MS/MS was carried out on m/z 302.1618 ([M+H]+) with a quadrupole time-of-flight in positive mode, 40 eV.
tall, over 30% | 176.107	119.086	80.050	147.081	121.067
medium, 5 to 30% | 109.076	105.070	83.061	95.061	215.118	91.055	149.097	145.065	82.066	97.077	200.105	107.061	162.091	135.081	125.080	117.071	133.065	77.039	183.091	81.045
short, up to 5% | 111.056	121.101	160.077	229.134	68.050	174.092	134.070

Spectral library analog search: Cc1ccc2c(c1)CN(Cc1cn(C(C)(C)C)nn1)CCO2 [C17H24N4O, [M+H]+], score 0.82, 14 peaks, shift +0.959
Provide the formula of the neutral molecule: C15H19N5O2
Which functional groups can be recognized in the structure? amide; tertiary amine; benzene ring
Suggested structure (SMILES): Cc1ccc2c(c1)CN(Cc1cn(CC(N)=O)nn1)CCO2
Which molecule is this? 2-{4-[(7-methyl-2,3,4,5-tetrahydro-1,4-benzoxazepin-4-yl)methyl]-1H-1,2,3-triazol-1-yl}acetamide
